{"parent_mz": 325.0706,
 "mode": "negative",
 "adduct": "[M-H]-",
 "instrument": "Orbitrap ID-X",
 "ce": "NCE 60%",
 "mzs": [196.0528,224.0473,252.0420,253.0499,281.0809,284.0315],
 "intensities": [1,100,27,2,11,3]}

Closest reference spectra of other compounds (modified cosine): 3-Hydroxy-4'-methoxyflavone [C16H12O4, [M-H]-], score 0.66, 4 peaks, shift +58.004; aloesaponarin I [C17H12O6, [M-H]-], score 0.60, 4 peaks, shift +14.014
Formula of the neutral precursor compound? C18H14O6
Deduce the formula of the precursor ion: C18H13O6-
Fragment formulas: 284.0315 C15H8O6-, 281.0809 C17H13O4-, 252.0420 C15H8O4-, 224.0473 C14H8O3-
